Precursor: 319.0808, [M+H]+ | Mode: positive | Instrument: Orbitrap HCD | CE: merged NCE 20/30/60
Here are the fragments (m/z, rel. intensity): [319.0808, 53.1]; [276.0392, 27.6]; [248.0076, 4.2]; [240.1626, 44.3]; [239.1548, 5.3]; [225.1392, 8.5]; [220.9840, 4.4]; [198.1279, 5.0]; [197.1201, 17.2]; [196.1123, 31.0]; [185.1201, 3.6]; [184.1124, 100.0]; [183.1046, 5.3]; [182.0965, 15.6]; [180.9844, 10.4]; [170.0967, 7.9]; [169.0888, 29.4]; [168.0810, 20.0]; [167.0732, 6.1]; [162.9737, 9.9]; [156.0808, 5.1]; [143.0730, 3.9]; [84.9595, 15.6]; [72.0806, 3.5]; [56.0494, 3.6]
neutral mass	318.0732
precursor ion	C16H20BrN2+
fragments	240.1626 C16H20N2+; 196.1123 C14H14N+; 184.1124 C13H14N+
neutral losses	Br (a bromine radical) to 240.1626
formula	C16H19BrN2
rdbe	8
groups	tertiary amine, benzene ring, indole, aryl bromide
name	Antidepressant agent 1
smiles	CCN1CCn2c3c(c4cc(Br)ccc42)CCCC31
